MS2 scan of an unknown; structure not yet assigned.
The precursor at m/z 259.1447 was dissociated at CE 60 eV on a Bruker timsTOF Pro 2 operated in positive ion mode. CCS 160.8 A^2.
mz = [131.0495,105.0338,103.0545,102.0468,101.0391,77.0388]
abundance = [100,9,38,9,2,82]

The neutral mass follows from [M+H]+ as 259.1447 - 1.0073 = 258.1374 Da.
How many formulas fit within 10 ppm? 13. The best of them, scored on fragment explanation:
C8H18N8S -0.3 ppm, 54%
C6H20FN6O2P +1.9 ppm, 66%
C15H18N2O2 +2.3 ppm, 100%
C13H23O3P -4.1 ppm, 34%
C8H15FN8O +8.3 ppm, 99%
Fragment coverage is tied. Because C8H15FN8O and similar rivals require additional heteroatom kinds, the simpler C15H18N2O2 is chosen (+2.3 ppm; RDBE 8).
Explained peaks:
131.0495 C9H7O+, loss of C6H12N2O
105.0338 C7H5O+, loss of C8H14N2O
103.0545 C8H7+, loss of C7H12N2O2
102.0468 C8H6+, loss of C7H13N2O2
77.0388 C6H5+, loss of C9H14N2O2; phenyl
Portions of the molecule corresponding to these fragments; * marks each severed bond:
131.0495 *Cc1cc2ccccc2o1
Confirmed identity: (3S,4S)-1-[(1-benzofuran-2-yl)methyl]-4-methylpyrrolidine-3-carboxamide, C15H18N2O2, CC1CN(Cc2cc3ccccc3o2)CC1C(N)=O
